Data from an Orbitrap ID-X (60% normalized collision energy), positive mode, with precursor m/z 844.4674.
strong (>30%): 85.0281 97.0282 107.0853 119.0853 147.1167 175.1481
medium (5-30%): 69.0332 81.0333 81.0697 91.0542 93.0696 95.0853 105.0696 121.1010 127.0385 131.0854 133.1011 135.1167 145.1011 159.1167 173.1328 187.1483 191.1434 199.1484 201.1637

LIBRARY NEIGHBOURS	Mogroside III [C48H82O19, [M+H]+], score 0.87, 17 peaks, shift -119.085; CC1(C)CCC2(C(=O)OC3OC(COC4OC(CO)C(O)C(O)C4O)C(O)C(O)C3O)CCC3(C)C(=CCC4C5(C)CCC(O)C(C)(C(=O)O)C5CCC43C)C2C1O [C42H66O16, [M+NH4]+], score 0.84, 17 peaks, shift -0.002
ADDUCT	[M+NH4]+
FORMULA	C42H66O16
SMILES	CC1CCC2(C(=O)OC3OC(COC4OC(CO)C(O)C(O)C4O)C(O)C(O)C3O)CCC3(C)C(=CCC4C5(C)CCC(O)C(C)(C(=O)O)C5CCC43C)C2C1(C)O
